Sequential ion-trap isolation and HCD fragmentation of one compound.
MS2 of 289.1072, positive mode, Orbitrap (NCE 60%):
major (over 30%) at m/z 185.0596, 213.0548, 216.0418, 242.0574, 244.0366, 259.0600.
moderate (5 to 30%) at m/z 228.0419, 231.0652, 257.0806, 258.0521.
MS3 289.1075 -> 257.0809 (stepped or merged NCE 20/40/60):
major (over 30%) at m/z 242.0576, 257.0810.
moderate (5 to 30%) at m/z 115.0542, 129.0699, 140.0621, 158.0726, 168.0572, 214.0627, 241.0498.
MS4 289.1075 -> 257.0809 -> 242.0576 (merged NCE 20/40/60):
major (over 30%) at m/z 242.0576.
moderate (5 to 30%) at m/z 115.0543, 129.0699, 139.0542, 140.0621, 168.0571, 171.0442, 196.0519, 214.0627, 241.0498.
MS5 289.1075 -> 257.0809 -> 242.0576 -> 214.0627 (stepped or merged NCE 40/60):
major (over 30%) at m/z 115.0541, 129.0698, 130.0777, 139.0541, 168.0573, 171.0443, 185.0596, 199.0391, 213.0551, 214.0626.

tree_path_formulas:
C16H17O5+ -(CH4O)-> C15H13O4+ -(CH3)-> C14H10O4+ -(CO)-> C13H10O3+
Q: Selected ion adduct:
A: [M+H]+
Q: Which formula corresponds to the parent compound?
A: C16H16O5
Q: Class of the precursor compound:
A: Phenylpropanoids and polyketides > Coumarins and derivatives > Pyranocoumarins
Q: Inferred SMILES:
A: COc1c2c(c(OC)c3oc(=O)ccc13)OC(C)(C)C=C2
Q: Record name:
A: Racemosin
